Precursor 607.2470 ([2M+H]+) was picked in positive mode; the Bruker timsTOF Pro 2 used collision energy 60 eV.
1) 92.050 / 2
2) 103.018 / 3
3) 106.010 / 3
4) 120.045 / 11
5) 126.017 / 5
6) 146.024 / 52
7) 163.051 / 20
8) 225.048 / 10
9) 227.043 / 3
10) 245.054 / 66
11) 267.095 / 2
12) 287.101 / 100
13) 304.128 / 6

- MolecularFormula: C13H16F3N3O2
- Major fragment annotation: 126.017 C3H3F3NO+, 106.010 C3H2F2NO+
- Report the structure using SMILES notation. CCCN(CC(F)(F)F)C(=O)c1cccc(NC(N)=O)c1
